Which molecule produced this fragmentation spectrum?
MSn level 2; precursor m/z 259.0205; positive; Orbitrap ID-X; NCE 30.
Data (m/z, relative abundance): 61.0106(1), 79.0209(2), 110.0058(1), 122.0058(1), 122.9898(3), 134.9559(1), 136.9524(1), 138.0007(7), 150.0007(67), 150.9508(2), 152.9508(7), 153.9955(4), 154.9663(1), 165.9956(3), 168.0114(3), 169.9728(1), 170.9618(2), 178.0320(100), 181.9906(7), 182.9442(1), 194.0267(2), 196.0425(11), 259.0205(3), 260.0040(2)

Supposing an [M+H]+ ion, M works out to 259.0205 - 1.0073 = 258.0132 Da.
Q: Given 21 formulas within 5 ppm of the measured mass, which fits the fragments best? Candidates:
C9H10N2O3S2 -0.2 ppm, 93%
C7H4F2N6OS -1.2 ppm, 42%
C17H6OS -2.8 ppm, 3%
Discriminating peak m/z 178.0320: C9H10N2O3S2 explains as C9H8NOS+; C7H4F2N6OS has no candidate.
Looks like C9H10N2O3S2 is the answer: fragments fit, -0.2 ppm, RDBE 6.
Main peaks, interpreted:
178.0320 C9H8NOS+, loss of H3NO2S
150.0007 C7H4NOS+, loss of C2H7NO2S
Substructures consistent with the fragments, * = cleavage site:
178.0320 *c1nc2ccc(OCC)cc2s1
150.0007 *Oc1ccc2nc(*)sc2c1
Which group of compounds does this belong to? Benzothiazoles
Structure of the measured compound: ethoxzolamide, C9H10N2O3S2, CCOc1ccc2nc(S(N)(=O)=O)sc2c1.
Closely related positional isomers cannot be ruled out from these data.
